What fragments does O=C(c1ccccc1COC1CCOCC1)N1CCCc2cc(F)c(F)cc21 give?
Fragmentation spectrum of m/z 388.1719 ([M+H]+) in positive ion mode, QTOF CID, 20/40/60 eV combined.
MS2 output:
S [over 30%]:
135.045,286.105 [C17H14F2NO+]
M [5 to 30%]:
91.055,119.050,240.063 [C15H8F2N+],258.073 [C15H10F2NO+]
W [up to 5%]:
77.040,85.066 [C5H9O+],105.034,170.079 [C9H10F2N+],230.079 [C14H10F2N+]
